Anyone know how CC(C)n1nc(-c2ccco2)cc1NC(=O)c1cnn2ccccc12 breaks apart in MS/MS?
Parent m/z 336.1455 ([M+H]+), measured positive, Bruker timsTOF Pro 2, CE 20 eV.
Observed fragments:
mz=336.1460 intensity=55; mz=294.0991 intensity=100; mz=276.0884 intensity=9; mz=176.0459 intensity=3; mz=145.0402 intensity=11; mz=119.0607 intensity=34
